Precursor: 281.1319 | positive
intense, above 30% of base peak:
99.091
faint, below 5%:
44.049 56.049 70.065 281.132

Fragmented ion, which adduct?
[M+H]+
Elemental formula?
C12H14F2N6
SMILES:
Fc1ccc(-n2nnnc2CN2CCNCC2)cc1F
MS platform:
Orbitrap ID-X
Collision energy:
NCE 20
